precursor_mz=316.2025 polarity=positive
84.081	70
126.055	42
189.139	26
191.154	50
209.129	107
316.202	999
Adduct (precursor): [M+H]+. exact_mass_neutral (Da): 315.1947. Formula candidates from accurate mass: C13H28F3N3S (-1.2 ppm), C18H25N3O2 (+1.7 ppm), C8H23F2N9O2 (+3.0 ppm), C8H26FN9OS (-4.1 ppm); 12 CHNOPSFCl formulas within 5 ppm. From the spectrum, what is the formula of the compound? C18H25N3O2. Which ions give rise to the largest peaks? 209.129 C11H17N2O2+, 191.154 C12H19N2+, 84.081 C5H10N+. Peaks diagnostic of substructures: 84.081 = tetrahydropyridinium (piperidine type). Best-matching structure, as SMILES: CN(c1ccccc1)C1CCN(C(=O)C2CCNC(=O)C2)CC1. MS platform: Orbitrap ID-X. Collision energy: 20% (normalized).
